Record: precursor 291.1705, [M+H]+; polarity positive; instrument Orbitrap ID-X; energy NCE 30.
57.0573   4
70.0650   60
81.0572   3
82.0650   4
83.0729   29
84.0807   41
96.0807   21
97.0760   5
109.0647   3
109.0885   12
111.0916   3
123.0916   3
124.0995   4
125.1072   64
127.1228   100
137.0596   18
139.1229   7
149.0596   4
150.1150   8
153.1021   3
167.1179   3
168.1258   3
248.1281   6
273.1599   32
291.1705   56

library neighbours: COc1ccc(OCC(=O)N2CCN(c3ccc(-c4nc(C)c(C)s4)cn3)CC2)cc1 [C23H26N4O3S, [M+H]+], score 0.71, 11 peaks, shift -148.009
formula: C16H22N2O3
fragments: 127.1228 C7H15N2+, 125.1072 C7H13N2+, 70.0650 C4H8N+
diagnostic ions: 70.0650 = pyrrolinium (proline/pyrrolidine immonium)
rdbe: 7
smiles: COc1ccc(OCC(=O)N2CCN3CCCC3C2)cc1
